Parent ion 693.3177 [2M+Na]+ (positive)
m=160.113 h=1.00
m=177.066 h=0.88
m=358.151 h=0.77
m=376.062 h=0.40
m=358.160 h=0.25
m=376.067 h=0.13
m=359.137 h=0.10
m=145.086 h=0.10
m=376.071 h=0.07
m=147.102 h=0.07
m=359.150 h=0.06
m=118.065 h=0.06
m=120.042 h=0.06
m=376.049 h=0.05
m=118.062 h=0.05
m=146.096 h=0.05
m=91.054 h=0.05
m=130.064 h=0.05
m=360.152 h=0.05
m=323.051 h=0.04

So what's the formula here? C20H21N3O2. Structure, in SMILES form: COc1ccccc1-c1nnc(CNc2cccc3c2CCCC3)o1. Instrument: Bruker timsTOF Pro 2. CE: 60 eV. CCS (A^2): 250.6.
